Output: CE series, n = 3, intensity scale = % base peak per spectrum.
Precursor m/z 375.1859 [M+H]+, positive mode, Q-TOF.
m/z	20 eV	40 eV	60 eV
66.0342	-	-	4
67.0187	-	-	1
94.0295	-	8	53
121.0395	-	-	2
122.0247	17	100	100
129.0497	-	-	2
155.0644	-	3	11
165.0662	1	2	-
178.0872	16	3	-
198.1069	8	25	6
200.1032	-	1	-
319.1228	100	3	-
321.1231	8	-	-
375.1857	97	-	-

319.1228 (C15H19N4O2S+) rules the low-energy spectrum, and 122.0247 (C6H4NO2+) rules the high-energy one.
Candidate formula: C19H26N4O2S
Please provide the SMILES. Cc1nc(N2CCN(C(=O)c3cccnc3OCC(C)C)CC2)sc1C
Give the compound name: 1-(4,5-dimethyl-1,3-thiazol-2-yl)-4-[2-(2-methylpropoxy)pyridine-3-carbonyl]piperazine
